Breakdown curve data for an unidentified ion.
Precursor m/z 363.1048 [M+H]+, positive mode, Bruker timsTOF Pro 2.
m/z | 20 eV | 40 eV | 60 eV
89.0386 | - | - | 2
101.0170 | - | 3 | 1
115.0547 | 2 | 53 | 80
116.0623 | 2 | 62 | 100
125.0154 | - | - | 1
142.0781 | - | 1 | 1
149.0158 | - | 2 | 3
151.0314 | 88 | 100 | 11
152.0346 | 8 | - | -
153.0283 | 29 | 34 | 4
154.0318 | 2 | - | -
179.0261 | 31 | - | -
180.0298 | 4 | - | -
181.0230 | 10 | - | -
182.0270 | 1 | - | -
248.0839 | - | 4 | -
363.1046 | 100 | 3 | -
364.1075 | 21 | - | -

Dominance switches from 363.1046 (C17H20ClN4OS+) to 116.0623 (C9H8+) across the collision energy range.
Formula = C17H19ClN4OS
Smiles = Cc1nsc(N2CCN(C(=O)C3(c4ccc(Cl)cc4)CC3)CC2)n1
